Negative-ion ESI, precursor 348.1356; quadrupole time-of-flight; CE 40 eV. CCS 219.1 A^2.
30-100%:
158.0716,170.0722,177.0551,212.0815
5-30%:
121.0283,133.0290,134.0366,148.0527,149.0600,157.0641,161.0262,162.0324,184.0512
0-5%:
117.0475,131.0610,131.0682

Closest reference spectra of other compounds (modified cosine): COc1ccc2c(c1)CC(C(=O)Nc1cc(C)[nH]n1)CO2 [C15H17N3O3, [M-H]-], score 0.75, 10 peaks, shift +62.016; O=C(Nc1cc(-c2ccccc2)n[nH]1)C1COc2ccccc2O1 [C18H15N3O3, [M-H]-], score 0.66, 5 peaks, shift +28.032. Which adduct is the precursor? [M-H]-. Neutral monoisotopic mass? 349.1426. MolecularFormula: C20H19N3O3. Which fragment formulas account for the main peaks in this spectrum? 212.0815 C12H10N3O-; 184.0512 C10H6N3O-; 177.0551 C10H9O3-; 170.0722 C10H8N3-; 158.0716 C9H8N3-; 157.0641 C11H9O-; 149.0600 C9H9O2-; 121.0283 C7H5O2-. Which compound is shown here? N-[4-(1H-imidazol-4-yl)phenyl]-7-methoxy-3,4-dihydro-2H-1-benzopyran-3-carboxamide. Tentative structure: COc1ccc2c(c1)OCC(C(=O)Nc1ccc(-c3c[nH]cn3)cc1)C2.
